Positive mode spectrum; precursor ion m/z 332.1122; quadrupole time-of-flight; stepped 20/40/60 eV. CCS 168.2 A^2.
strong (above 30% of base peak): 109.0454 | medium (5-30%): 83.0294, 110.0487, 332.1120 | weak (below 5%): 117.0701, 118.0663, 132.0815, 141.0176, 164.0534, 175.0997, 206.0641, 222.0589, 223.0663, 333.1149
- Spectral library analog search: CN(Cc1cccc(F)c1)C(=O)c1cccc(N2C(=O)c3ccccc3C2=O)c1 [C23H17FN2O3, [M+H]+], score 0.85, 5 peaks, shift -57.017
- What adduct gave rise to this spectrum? [M+H]+
- Formulas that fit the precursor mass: C18H18FNO2S (+2.1 ppm), C11H22ClNO8 (+4.6 ppm), C12H20F3NO4S (-4.8 ppm), C13H16F3N5S (-8.8 ppm), C15H20Cl2FN3 (+9.3 ppm); 62 CHNOPSFCl formulas within 10 ppm
- Assigned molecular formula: C18H18FNO2S
- What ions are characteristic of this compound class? 109.0454 = fluorobenzyl
- Connectivity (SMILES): O=C(CS(=O)Cc1ccc(F)cc1)N1CCc2ccccc2C1
